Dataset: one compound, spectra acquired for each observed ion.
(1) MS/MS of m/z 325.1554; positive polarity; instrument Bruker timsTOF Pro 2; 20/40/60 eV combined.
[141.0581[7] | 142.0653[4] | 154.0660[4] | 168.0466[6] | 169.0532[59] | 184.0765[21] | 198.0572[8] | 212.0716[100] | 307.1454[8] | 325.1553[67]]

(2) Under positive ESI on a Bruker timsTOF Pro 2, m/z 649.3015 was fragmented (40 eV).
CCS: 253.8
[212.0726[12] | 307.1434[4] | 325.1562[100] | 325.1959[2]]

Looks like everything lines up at 324.1481 from 325.1554 as [M+H]+; 324.1471 from 649.3015 as [2M+H]+ neutral.
Q: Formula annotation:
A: C19H20N2O3
Q: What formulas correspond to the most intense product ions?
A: from the [M+H]+ precursor, 307.1454 C19H19N2O2+; 212.0716 C13H10NO2+; 198.0572 C12H8NO2+; 184.0765 C12H10NO+; 169.0532 C11H7NO+
Q: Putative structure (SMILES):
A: c1(-c2cc(C(=O)N3CC(O)C4(CC4)C3)ccc2OC)ccccn1
